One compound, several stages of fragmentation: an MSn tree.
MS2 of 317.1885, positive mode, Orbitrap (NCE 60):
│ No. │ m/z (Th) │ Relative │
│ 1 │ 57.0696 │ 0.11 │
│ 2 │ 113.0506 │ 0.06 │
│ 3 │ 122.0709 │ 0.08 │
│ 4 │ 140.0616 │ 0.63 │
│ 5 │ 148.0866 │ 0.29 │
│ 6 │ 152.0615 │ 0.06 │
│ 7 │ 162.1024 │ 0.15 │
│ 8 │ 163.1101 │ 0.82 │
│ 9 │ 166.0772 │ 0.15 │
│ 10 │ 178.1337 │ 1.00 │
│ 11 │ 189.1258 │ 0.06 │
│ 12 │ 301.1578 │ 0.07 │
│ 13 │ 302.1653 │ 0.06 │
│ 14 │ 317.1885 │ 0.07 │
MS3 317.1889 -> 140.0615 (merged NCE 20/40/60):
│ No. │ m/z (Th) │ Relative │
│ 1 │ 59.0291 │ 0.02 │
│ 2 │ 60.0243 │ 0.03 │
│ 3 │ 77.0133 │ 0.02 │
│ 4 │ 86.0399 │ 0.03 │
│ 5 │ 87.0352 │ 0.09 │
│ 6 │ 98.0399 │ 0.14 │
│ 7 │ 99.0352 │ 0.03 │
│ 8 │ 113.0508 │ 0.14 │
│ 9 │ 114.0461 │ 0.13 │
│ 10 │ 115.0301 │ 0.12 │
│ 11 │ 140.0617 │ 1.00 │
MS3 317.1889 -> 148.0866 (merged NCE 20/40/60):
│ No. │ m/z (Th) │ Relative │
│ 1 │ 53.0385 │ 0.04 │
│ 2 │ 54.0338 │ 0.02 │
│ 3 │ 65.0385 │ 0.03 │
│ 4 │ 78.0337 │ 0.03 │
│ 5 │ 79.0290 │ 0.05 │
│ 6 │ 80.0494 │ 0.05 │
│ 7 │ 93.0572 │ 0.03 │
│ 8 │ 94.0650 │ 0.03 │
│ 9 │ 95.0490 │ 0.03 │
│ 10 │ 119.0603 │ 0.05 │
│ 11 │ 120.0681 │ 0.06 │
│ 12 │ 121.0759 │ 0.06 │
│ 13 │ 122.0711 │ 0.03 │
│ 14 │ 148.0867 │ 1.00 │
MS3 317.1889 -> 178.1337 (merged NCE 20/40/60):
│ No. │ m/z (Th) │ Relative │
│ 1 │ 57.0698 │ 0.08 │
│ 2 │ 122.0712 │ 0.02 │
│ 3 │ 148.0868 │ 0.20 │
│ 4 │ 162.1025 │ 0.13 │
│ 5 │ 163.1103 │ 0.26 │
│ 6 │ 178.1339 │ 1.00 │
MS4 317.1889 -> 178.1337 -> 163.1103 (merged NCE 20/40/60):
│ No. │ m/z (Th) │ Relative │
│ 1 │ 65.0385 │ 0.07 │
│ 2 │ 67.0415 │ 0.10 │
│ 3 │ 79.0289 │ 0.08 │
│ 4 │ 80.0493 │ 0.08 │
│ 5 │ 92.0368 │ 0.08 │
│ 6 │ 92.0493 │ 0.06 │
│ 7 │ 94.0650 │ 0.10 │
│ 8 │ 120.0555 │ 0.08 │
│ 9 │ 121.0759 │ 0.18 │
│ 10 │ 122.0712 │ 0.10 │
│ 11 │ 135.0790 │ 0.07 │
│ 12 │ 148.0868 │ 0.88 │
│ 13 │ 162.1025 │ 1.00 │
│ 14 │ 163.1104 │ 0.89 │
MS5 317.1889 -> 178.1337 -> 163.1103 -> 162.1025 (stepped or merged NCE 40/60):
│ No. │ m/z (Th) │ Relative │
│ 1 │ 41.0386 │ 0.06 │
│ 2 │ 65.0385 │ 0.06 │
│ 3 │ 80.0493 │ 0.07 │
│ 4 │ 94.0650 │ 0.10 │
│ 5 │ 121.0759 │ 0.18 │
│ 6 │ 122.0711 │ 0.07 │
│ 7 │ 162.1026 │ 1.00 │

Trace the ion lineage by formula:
C16H22FN6+ -(C10H15N3)-> C6H7FN3+
C16H22FN6+ -(C8H12FN3)-> C8H10N3+
C16H22FN6+ -(C6H6FN3)-> C10H16N3+ -(CH3)-> C9H13N3+ -(H)-> C9H12N3+
Question: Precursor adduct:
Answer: [M+H]+
Question: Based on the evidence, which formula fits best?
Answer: C16H21FN6
Question: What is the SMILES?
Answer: CC(C)(C)c1ccc(N2CCN(c3ncc(F)cn3)CC2)nn1
